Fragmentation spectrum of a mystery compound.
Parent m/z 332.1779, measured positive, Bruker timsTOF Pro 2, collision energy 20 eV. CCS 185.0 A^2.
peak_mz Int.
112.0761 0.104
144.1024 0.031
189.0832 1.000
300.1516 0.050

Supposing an [M+H]+ ion, M works out to 332.1779 - 1.0073 = 331.1706 Da.
Accurate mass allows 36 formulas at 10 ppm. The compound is C18H22FN3O2 (+3.1 ppm, 9 rings plus double bonds).
With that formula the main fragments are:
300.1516 C17H19FN3O+, loss of methanol (CH4O)
189.0832 C11H10FN2+, loss of C7H13NO2
144.1024 C7H14NO2+, loss of C11H9FN2
112.0761 C6H10NO+, loss of C12H13FN2O
Substructure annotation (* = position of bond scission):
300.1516 *CC1(CC(=O)NC(C)c2ccc(-n3cccn3)c(F)c2)CC1
189.0832 *C(C)c1ccc(-n2cccn2)c(F)c1
144.1024 *NC(=O)CC1(COC)CC1
112.0761 *CC1(CC(=O)N*)CC1
Formula C18H22FN3O2 - structure COCC1(CC(=O)NC(C)c2ccc(-n3cccn3)c(F)c2)CC1.
